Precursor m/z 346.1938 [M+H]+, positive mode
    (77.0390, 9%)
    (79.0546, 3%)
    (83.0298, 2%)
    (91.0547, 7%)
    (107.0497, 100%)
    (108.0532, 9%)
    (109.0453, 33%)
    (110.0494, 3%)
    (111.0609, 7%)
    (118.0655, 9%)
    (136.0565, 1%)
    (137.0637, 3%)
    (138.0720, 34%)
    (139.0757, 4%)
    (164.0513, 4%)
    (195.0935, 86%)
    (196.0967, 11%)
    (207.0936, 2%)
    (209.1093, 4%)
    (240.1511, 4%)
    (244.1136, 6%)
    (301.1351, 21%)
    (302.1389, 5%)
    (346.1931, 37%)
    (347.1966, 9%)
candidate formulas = C19H24FN3O2 (+3.7 ppm), C11H28FN5O4S (+5.6 ppm), C14H25ClFN7 (+6.2 ppm); 37 CHNOPSFCl formulas within 10 ppm
formula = C19H24FN3O2
precursor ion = C19H25FN3O2+
diagnostic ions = 109.0453 = fluorobenzyl; 107.0497 = hydroxybenzyl; 91.0547 = benzyl/tropylium; 77.0390 = phenyl
smiles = CN(C)Cc1ccc(CNC(=O)N(C)Cc2ccc(O)cc2)cc1F
instrument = Bruker timsTOF Pro 2
collision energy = stepped 20/40/60 eV
ccs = 172.1
